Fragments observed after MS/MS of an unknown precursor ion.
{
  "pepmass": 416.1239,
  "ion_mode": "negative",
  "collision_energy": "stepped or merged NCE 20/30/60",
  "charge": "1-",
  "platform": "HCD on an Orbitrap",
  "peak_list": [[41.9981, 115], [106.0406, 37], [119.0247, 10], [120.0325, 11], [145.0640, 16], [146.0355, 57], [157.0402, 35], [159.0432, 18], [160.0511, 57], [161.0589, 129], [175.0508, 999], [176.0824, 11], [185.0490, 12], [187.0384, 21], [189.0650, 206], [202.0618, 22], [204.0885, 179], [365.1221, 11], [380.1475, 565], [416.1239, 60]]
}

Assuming [M+Cl]-, subtracting the adduct gives 416.1239 - 34.9694 = 381.1545 Da for the neutral.
formula_candidates=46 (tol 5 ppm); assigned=C18H19N7O3; error=-1.2 ppm; rdbe=13
How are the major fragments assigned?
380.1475 C18H18N7O3-, loss of hydrogen chloride (ClH)
204.0885 C9H10N5O-, loss of C9H9ClN2O2
160.0511 C8H6N3O-, loss of C10H13ClN4O2
157.0402 C9H5N2O-, loss of C9H14ClN5O2
41.9981 CNO-, loss of C17H19ClN6O2; cyanate
Fragment-to-structure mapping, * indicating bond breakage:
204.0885 *Nc1ccc(OC)c(-n2nnnc2C)c1
So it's COc1ccc(NC(=O)NCc2cccc(C(N)=O)c2)cc1-n1nnnc1C, which fits C18H19N7O3.
